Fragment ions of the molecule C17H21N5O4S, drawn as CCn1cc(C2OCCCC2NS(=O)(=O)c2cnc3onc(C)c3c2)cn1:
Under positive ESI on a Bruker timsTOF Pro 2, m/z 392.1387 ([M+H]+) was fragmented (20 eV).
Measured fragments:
97.077:33 [C5H9N2+]
98.061:43 [C5H8NO+]
99.068:18
179.119:14 [C10H15N2O+]
195.137:11
296.070:28 [C12H14N3O4S+]
392.139:100 [C17H22N5O4S+]
